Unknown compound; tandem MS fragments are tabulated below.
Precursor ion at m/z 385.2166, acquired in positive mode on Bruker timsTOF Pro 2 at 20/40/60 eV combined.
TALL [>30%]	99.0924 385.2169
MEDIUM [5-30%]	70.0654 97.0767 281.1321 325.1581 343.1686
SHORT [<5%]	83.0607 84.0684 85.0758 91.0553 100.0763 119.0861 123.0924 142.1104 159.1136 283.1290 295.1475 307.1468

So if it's [M+H]+, the molecule itself is 385.2166 - 1.0073 = 384.2093 Da.
Mass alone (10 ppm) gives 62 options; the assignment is C19H32N2O4S, error +2.7 ppm, RDBE 5.
Subformula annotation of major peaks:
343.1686 C16H27N2O4S+, loss of propene (C3H6)
325.1581 C16H25N2O3S+, loss of C3H8O
281.1321 C14H21N2O2S+, loss of C5H12O2
99.0924 C5H11N2+, loss of C14H22O4S
97.0767 C5H9N2+, loss of C14H24O4S
84.0684 C4H8N2+, loss of C15H25O4S
70.0654 C4H8N+, loss of C15H25NO4S
Candidate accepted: CCCc1ccc(S(=O)(=O)N2CCN(CC(O)COC(C)C)CC2)cc1, C19H32N2O4S.
